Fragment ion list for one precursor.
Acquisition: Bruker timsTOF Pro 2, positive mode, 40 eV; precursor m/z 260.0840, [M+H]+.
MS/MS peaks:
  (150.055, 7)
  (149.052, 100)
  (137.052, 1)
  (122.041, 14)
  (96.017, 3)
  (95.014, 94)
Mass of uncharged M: 259.0757. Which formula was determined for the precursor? C13H11FN3O2+. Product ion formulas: 149.052 C8H6FN2+; 95.014 C5H3O2+. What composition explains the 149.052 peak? C8H6FN2+. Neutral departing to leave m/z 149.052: C5H5NO2. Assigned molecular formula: C13H10FN3O2. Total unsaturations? 10. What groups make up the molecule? amide, benzene ring, furan, imidazole, aryl fluoride. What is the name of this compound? N-[(5-fluoro-1H-1,3-benzodiazol-2-yl)methyl]furan-3-carboxamide. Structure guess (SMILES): O=C(NCc1nc2cc(F)ccc2[nH]1)c1ccoc1.
